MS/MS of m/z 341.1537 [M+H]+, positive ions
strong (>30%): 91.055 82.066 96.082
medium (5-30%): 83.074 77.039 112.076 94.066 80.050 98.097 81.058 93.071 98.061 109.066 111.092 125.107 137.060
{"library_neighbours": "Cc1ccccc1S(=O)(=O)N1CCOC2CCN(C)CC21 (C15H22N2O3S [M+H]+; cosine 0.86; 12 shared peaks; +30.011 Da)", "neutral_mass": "340.1457", "candidate_formulas": "C9H21F5N6S (-1.3 ppm), C17H20N6S (-1.7 ppm), C16H24N2O4S (+2.2 ppm), C14H29O5PS (-2.7 ppm), C8H20F4N6O4 (-5.3 ppm); 60 CHNOPSFCl formulas within 10 ppm", "formula": "C16H24N2O4S", "precursor_ion": "C16H25N2O4S+", "fragments": "112.076 C6H10NO+, 96.082 C6H10N+, 94.066 C6H8N+, 91.055 C7H7+, 83.074 C5H9N+, 82.066 C5H8N+, 80.050 C5H6N+, 77.039 C6H5+", "diagnostic_ions": "77.039 = phenyl", "groups": "methoxy; tertiary amine; sulfonamide; benzene ring; piperidine; morpholine", "smiles": "COc1ccc(C)cc1S(=O)(=O)N1CCOC2CCN(C)CC21", "instrument": "Bruker timsTOF Pro 2", "collision_energy": "60 eV", "ccs": "180.8"}
